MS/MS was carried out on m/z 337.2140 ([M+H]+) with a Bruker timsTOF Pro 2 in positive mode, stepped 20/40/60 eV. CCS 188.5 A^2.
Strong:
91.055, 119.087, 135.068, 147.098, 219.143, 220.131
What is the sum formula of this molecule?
C19H24N6
Indicative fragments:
91.055 = benzyl/tropylium
Sum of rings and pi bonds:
11
Structure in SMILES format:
CCC(c1ccccc1)N1CCN(c2nccn3cnnc23)C(C)C1
